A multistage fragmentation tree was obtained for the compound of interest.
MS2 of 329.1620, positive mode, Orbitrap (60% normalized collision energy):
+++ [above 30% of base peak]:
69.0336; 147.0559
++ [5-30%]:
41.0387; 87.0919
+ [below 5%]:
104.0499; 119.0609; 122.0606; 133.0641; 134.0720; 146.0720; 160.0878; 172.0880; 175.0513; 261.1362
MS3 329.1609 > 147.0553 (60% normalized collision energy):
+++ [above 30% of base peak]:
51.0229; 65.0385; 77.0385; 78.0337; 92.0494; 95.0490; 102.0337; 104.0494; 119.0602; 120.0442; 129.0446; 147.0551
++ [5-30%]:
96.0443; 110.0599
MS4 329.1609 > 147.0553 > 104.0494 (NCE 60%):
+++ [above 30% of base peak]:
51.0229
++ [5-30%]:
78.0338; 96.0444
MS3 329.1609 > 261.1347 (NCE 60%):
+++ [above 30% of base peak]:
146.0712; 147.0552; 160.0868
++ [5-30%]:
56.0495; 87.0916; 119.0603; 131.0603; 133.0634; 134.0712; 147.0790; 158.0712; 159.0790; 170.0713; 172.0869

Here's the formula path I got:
C17H21N4O3+ -(C9H14N2O2)-> C8H7N2O+ -(CHNO)-> C7H6N+
C17H21N4O3+ -(C4H4O)-> C13H17N4O2+
adduct: [M+H]+
formula: C17H20N4O3
smiles: O=C1CC(C(=O)N2CCN(C(=O)C3CC3)CC2)c2cccnc2N1
